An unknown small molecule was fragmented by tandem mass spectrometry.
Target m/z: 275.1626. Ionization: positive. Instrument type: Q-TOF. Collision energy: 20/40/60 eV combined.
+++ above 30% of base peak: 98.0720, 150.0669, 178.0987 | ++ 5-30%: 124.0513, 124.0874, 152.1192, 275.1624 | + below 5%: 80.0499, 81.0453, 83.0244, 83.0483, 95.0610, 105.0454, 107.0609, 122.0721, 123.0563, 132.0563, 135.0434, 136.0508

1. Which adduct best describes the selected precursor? [M+H]+
2. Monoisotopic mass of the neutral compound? 274.1542
3. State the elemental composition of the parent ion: C13H19N6O+
4. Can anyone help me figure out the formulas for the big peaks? 178.0987 C9H12N3O+; 150.0669 C7H8N3O+; 98.0720 C4H8N3+
5. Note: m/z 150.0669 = C7H8N3O+
6. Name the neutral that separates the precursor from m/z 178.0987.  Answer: C4H7N3
7. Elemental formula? C13H18N6O
8. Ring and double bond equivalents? 8
9. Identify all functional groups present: urea, pyrazole
10. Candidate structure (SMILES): Cn1ccc(NC(=O)Nc2cc(C3CCC3)nn2C)n1
